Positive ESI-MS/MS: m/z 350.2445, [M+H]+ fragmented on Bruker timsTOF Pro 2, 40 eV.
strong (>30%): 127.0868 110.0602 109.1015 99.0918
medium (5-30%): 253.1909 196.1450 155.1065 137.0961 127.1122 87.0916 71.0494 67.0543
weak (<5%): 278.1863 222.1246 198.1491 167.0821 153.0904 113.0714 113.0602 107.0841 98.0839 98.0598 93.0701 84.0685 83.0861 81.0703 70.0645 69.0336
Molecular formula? C19H31N3O3. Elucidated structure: CC(C)C1OCCCC1C(=O)N1CCN(Cc2nc(C)c(C)o2)CC1.
